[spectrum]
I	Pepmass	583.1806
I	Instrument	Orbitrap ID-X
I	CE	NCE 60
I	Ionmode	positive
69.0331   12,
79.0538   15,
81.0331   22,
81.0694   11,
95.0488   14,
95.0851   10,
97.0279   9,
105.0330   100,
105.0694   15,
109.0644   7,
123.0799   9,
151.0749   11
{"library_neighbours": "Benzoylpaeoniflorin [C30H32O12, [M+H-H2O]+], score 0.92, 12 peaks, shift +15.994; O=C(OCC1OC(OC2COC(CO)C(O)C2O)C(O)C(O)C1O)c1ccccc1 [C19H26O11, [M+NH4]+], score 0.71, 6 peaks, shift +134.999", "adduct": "[M+H-H2O]+", "neutral_mass": "600.1843", "candidate_formulas": "C16H26F6N10O8 (-0.1 ppm), C30H32O13 (-0.7 ppm), C26H30FN8O4PS (+1.1 ppm), C23H38ClFN4O7S2 (-2.6 ppm); 422 CHNOPSFCl formulas within 5 ppm", "formula": "C30H32O13", "precursor_ion": "C30H31O12+", "diagnostic_ions": "105.0330 = benzoyl", "class": "Prenol lipids", "np_class": "Terpenoids > Monoterpenoids", "groups": "ester; phenol; alcohol; glycoside; benzene ring", "name": "Benzoyloxypaeoniflorin", "smiles": "CC12CC3(O)OC(O1)C1(COC(=O)c4ccc(O)cc4)C3CC21OC1OC(COC(=O)c2ccccc2)C(O)C(O)C1O", "main_genus": "Paeonia"}
